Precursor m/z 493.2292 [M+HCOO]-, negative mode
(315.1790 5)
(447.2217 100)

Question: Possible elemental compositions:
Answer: C23H39ClFO3P (+0.1 ppm), C17H32F4N4O5 (+0.3 ppm), C21H36O10 (+0.3 ppm), C15H32N10O4S (-4.2 ppm); 68 CHNOPSFCl formulas within 5 ppm
Question: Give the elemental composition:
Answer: C21H36O10
Question: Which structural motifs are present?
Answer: alcohol, glycoside
Question: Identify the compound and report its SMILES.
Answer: CC1(C)C2CCC(COC3OC(COC4OCC(O)(CO)C4O)C(O)C(O)C3O)C1C2
Question: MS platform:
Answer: Orbitrap ID-X
Question: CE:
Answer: 20% (normalized)
